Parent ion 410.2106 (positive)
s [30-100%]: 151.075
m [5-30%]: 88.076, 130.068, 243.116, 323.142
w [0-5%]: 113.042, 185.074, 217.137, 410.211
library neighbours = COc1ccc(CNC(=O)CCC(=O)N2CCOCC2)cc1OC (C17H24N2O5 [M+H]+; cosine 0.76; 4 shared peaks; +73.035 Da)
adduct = [M+H]+
neutral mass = 409.2035
formula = C20H31N3O4S
precursor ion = C20H32N3O4S+
fragments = 323.142 C16H23N2O3S+, 243.116 C11H19N2O2S+, 185.074 C8H13N2OS+, 151.075 C9H11O2+, 130.068 C6H12NS+, 88.076 C4H10NO+
neutral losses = C4H9NO (morpholine) to 323.142
rdbe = 7
smiles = COc1ccc(CNC(=O)NCC2(N3CCOCC3)CCSCC2)cc1OC
instrument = Orbitrap ID-X
collision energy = NCE 30
